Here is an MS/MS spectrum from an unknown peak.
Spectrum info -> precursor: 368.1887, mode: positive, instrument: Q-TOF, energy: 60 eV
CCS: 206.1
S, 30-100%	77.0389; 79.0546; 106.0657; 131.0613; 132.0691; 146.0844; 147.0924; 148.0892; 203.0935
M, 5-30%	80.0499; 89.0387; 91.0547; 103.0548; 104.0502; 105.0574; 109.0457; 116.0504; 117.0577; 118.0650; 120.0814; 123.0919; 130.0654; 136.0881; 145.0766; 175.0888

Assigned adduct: [M+H]+. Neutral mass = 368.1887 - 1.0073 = 367.1814 Da.
Mass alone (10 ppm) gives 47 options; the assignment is C20H22FN5O, error +1.6 ppm, RDBE 12.
Fragment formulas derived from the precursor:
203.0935 C10H11N4O+, loss of C10H12FN
130.0654 C9H8N+, loss of C11H15FN4O
109.0457 C7H6F+, loss of C13H17N5O; fluorobenzyl
103.0548 C8H7+, loss of C12H16FN5O
91.0547 C7H7+, loss of C13H16FN5O; benzyl/tropylium
89.0387 C7H5+, loss of C13H18FN5O
80.0499 C5H6N+, loss of C15H17FN4O
79.0546 C6H7+, loss of C14H16FN5O
77.0389 C6H5+, loss of C14H18FN5O; phenyl
Structural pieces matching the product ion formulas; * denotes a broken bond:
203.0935 *C(=O)c1cc(-c2c(C)nn(C)c2C)n[nH]1
109.0457 *C(*)c1ccccc1F
79.0546 *c1ccccc1*
77.0389 *c1ccccc1*
The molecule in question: 1',3',5'-trimethyl-N-[(1r,3r)-3-(2-fluorophenyl)cyclobutyl]-1H,1'H-[3,4'-bipyrazole]-5-carboxamide (C20H22FN5O), SMILES Cc1nn(C)c(C)c1-c1cc(C(=O)NC2CC(c3ccccc3F)C2)[nH]n1.
